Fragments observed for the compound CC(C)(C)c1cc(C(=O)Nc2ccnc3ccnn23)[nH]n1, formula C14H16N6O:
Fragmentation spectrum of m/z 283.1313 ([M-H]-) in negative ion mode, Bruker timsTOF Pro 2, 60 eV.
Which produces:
133.0517 100
82.0412 51
92.0255 22
103.0300 3
Collision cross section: 172.2
